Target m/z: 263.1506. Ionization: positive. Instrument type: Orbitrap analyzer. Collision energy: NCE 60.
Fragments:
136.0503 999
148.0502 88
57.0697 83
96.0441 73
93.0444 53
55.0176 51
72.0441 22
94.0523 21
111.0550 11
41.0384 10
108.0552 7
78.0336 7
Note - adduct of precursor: [M+H]+. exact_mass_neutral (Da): 262.1430. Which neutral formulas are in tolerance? C13H18N4O2 (+1.3 ppm), C10H19FN4O3 (-3.0 ppm), C8H19ClN8 (+4.6 ppm); 5 CHNOPSFCl formulas within 5 ppm. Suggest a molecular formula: C13H18N4O2. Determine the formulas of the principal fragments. 148.0502 C7H6N3O+, 136.0503 C6H6N3O+, 96.0441 C5H6NO+, 57.0697 C4H9+, 55.0176 C3H3O+. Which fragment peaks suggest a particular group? 57.0697 = butyl cation. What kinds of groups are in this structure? amide, pyridine. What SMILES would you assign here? CC(C)(C)NC(=O)CCn1nc2ccccn2c1=O.
